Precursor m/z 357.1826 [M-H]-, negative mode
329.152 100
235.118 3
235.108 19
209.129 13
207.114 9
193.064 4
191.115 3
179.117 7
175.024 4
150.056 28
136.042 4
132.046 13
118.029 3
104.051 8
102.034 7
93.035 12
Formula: C20H26N2O4. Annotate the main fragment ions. 329.152 C18H21N2O4-, 235.108 C12H15N2O3-, 209.129 C11H17N2O2-, 207.114 C11H15N2O2-, 150.056 C8H8NO2-, 132.046 C8H6NO-, 104.051 C7H6N-, 93.035 C6H5O-. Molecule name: 2-[(2-ethoxyphenyl)formamido]-N-{4-oxaspiro[bicyclo[3.2.0]heptane-6,1'-cyclobutan]-7-yl}acetamide. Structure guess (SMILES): CCOc1ccccc1C(=O)NCC(=O)NC1C2CCOC2C12CCC2. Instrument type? Bruker timsTOF Pro 2. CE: 40 eV. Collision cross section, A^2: 187.3.
